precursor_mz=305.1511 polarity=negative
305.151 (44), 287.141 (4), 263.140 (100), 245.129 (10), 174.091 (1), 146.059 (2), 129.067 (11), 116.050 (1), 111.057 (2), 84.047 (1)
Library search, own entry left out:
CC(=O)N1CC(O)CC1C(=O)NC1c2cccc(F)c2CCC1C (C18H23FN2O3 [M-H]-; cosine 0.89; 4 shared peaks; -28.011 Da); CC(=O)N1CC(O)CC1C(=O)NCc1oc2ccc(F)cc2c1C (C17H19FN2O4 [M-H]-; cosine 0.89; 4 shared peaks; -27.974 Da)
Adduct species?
[M-H]-
Mass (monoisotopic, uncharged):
306.1580
Formulas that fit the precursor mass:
C16H22N2O4 (+1.4 ppm), C14H24F2N2OS (+2.1 ppm), C13H23FN2O5 (-2.4 ppm), C19H21F3 (-3.8 ppm), C17H23FN2S (+5.8 ppm); 24 CHNOPSFCl formulas within 10 ppm
Neutral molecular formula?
C16H22N2O4
Fragment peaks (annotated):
263.140 C14H19N2O3-; 245.129 C14H17N2O2-; 129.067 C5H9N2O2-
Predicted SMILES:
COCc1ccccc1CNC(=O)C1CC(O)CN1C(C)=O
Which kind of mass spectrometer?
Bruker timsTOF Pro 2
CE:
20/40/60 eV combined
CCS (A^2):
172.8
